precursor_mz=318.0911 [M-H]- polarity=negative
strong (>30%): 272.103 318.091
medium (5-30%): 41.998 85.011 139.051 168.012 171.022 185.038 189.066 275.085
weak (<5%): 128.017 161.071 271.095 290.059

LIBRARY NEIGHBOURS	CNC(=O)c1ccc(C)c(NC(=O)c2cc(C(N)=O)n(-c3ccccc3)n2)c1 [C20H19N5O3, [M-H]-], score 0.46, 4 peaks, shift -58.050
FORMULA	C15H17N3O3S
FRAGMENTS	275.085 C14H15N2O2S-, 272.103 C14H14N3O3-, 185.038 C7H9N2O2S-
SMILES	O=C(CN1C(=O)NC2(CCSC2)C1=O)NCc1ccccc1
INSTRUMENT	Orbitrap ID-X
COLLISION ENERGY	NCE 30
